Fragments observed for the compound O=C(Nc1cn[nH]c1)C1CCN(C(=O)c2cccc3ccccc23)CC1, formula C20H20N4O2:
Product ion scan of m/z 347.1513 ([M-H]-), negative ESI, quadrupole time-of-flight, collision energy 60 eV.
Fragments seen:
-----
	82.041 [12] C3H4N3-
	94.040 [4] C4H4N3-
	108.021 [100] C4H2N3O-
	108.058 [2] C5H6N3-
	122.061 [3] C7H8NO-
	127.055 [74] C10H7-
	194.059 [2]
-----
CCS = 192.4
